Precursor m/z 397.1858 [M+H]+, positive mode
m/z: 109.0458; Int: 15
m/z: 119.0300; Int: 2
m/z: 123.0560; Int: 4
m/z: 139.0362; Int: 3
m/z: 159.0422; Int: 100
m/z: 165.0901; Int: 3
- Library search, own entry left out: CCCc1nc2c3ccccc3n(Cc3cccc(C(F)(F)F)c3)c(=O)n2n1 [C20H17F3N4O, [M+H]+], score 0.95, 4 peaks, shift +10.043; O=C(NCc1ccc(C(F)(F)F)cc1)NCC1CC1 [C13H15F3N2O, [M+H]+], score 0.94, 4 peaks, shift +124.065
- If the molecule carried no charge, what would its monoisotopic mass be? 396.1773
- Possible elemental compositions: C14H21FN10O3 (+0.8 ppm), C16H25ClN8O2 (-0.9 ppm), C19H23F3N4O2 (+3.1 ppm), C15H30FN4O3PS (+6.3 ppm), C12H29N8O3PS (-9.0 ppm); 104 CHNOPSFCl formulas within 10 ppm
- Determine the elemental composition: C19H23F3N4O2
- DBE: 9
- Functional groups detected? amide; tertiary amine; benzene ring; trifluoromethyl
- 2D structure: Cc1nc(C(=O)N(CCN(C)C)Cc2cccc(C(F)(F)F)c2)c(=O)[nH]c1C
- Which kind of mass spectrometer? Bruker timsTOF Pro 2
- Which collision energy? 60 eV
- Collision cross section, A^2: 186.5
